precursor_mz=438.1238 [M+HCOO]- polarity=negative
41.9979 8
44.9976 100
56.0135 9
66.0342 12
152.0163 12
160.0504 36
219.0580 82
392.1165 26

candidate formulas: C20H19N5O2S (-0.9 ppm), C19H23NO6S (+2.5 ppm), C16H22ClF2N3O4 (-2.8 ppm), C18H26Cl2FNO3 (-4.5 ppm); 64 CHNOPSFCl formulas within 5 ppm
formula: C20H19N5O2S
fragments: 56.0135 C2H2NO-, 41.9979 CNO-
smiles: O=C(CC(c1ccsc1)n1cccc1)NCCc1nc(-c2ccccn2)no1
instrument: Orbitrap ID-X
collision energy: merged NCE 15/20/60
